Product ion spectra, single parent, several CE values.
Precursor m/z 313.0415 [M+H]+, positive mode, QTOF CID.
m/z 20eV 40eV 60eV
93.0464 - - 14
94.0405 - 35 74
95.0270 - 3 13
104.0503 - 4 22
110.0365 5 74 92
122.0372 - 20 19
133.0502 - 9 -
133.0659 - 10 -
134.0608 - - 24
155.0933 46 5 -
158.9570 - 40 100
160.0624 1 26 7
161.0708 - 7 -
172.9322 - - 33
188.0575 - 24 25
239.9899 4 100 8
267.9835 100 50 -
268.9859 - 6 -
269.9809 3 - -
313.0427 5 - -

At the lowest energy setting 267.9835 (C8H7BrN5O+) is the base peak; at the highest, 158.9570 (C4H4BrN2+) is.
fragments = 267.9835 C8H7BrN5O+; 239.9899 C7H7BrN5+; 188.0575 C8H6N5O+; 160.0624 C7H6N5+; 158.9570 C4H4BrN2+; 155.0933 C6H11N4O+; 122.0372 C5H4N3O+; 110.0365 C4H4N3O+
formula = C10H13BrN6O
smiles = CN(C)C(=O)c1cn[nH]c1NCc1[nH]ncc1Br
